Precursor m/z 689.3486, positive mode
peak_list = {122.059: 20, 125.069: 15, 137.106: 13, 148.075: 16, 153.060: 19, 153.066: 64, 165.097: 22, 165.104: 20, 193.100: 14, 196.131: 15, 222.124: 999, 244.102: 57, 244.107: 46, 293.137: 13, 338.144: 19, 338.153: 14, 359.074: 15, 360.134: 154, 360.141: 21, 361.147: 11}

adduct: [2M+Na]+
formula: C16H23N5O3
precursor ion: C32H46N10NaO6+
smiles: CC(C)c1nc(C2CCCN2Cc2cc(=O)n(C)c(=O)n2C)no1
instrument: Bruker timsTOF Pro 2
collision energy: 60 eV
ccs: 252.1
